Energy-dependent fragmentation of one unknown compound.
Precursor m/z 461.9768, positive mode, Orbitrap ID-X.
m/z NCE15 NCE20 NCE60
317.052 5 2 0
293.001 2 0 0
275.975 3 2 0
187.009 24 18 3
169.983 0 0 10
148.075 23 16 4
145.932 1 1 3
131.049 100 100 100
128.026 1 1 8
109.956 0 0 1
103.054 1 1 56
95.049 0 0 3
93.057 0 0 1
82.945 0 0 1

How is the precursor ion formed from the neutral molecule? [M+H]+
Identify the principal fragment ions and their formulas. 187.009 C7H8ClN2S+; 148.075 C9H10NO+; 131.049 C9H7O+; 103.054 C8H7+
Best-fit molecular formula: C18H15Cl4N3OS
Molecule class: Cinnamic acid amides
Structural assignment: O=C(C=Cc1ccccc1)NC(NC(=S)Nc1ccc(Cl)cc1)C(Cl)(Cl)Cl
